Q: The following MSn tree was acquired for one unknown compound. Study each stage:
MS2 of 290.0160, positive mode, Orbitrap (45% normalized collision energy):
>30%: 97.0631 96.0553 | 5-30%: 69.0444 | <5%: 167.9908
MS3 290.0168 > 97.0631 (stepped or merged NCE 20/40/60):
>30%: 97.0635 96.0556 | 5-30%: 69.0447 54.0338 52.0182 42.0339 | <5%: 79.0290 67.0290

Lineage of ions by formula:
C10H10ClFN3O2S+ -(C6H3ClFO2S)-> C4H7N3+
Adduct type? [M+H]+. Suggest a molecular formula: C10H9ClFN3O2S. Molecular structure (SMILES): Cn1ccc(NS(=O)(=O)c2cccc(Cl)c2F)n1. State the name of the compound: 3-chloro-2-fluoro-N-(1-methyl-1H-pyrazol-3-yl)benzene-1-sulfonamide.
